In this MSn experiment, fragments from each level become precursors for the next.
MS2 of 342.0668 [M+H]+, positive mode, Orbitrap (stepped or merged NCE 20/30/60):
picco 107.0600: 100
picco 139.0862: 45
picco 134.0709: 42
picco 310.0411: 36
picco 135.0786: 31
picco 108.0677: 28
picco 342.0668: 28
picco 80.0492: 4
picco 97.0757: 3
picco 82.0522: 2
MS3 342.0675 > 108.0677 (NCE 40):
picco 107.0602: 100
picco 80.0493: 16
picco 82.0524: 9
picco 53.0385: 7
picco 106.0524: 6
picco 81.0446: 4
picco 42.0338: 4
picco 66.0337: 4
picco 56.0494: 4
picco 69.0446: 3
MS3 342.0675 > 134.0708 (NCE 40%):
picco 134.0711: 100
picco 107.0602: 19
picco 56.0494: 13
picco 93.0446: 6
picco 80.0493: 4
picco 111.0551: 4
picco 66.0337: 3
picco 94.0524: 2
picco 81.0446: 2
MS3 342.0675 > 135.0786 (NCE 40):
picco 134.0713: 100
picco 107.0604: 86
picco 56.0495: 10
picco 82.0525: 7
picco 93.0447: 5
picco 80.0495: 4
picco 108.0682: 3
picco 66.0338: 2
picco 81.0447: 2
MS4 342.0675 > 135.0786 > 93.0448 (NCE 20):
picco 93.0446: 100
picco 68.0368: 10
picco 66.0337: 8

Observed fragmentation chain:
C14H17ClN3O3S+ -(C8H9ClNO3S)-> C6H8N2+
C14H17ClN3O3S+ -(C7H9ClO3S)-> C7H8N3+
C14H17ClN3O3S+ -(C7H8ClO3S)-> C7H9N3+ -(C2H4N)-> C5H5N2+
{"formula": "C14H16ClN3O3S", "smiles": "COC1(c2nccn2C)CN(S(=O)(=O)c2cccc(Cl)c2)C1"}
